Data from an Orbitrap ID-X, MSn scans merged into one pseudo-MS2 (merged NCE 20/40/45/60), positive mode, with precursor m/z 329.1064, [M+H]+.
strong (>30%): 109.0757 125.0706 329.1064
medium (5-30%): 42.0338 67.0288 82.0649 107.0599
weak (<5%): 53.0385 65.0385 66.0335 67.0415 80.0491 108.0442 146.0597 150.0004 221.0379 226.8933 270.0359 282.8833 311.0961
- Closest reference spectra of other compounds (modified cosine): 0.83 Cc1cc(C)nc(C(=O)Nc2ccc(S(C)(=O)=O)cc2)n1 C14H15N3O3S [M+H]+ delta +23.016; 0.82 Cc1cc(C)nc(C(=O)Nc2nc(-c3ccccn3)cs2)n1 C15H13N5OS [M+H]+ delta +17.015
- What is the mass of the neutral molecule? 328.0994
- Which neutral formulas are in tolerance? C16H16N4O2S (-0.8 ppm), C8H18ClFN8OS (-1.7 ppm), C24H12N2 (-2.8 ppm), C11H19F3N4S2 (-3.7 ppm); 34 CHNOPSFCl formulas within 5 ppm
- Empirical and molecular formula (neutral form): C16H16N4O2S
- Identify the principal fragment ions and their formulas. 311.0961 C16H15N4OS+, 109.0757 C6H9N2+, 107.0599 C6H7N2+
- Best-matching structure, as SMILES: Cc1cc(C)nc(C(=O)Nc2nc3ccc(OCC)cc3s2)n1
